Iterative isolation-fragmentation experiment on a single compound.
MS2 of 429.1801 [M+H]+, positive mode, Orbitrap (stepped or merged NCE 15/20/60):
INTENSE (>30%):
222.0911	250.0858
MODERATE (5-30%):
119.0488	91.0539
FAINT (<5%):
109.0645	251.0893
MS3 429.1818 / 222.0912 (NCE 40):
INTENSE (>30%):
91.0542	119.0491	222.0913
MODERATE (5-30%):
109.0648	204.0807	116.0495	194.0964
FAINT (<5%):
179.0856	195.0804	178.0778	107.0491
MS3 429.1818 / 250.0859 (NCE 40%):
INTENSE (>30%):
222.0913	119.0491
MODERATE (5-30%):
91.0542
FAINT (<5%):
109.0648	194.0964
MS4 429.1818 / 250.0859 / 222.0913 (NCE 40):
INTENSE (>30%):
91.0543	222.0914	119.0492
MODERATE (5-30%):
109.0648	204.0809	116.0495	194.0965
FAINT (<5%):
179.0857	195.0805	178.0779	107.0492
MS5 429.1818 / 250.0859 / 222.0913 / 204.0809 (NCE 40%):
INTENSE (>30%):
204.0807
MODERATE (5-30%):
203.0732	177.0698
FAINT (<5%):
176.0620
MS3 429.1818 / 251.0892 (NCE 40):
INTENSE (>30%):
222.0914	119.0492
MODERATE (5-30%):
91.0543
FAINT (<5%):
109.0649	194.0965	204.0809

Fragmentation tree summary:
C26H25N2O4+, minus C11H13NO3 gives C15H12NO+
C26H25N2O4+, minus C10H13NO2 gives C16H12NO2+, minus CO gives C15H12NO+, minus H2O gives C15H10N+
1. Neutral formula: C26H24N2O4
2. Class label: Organic acids and derivatives > Carboxylic acids and derivatives
3. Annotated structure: COC(=O)C(Cc1ccccc1)NC(=O)C(c1ccccc1)N1Cc2ccccc2C1=O
